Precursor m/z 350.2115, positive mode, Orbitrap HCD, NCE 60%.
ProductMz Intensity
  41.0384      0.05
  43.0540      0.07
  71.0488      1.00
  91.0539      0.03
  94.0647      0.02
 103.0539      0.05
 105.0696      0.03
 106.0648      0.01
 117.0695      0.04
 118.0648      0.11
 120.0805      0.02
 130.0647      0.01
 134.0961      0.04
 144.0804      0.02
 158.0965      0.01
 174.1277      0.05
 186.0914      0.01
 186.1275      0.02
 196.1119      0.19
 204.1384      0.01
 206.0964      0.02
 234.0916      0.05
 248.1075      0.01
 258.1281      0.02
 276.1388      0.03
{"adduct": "[M+H]+", "formula": "C23H27NO2", "smiles": "CC1(c2ccccc2)CC(C)(C)N(C(=O)C2CCCO2)c2ccccc21"}
